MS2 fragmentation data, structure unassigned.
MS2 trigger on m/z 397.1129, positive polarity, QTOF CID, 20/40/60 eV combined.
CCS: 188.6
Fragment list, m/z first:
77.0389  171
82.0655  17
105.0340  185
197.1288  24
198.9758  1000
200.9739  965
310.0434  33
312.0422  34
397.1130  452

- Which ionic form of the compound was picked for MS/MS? [M+H]+
- If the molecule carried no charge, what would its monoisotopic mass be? 396.1049
- Formula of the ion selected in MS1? C18H26BrN2O3+
- Formula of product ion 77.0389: C6H5+
- Candidate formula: C18H25BrN2O3
- How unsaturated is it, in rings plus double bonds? 7
- Substance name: 4-{1-[(3-bromo-4-methoxyphenyl)methyl]piperidine-3-carbonyl}morpholine
- In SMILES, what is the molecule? COc1ccc(CN2CCCC(C(=O)N3CCOCC3)C2)cc1Br
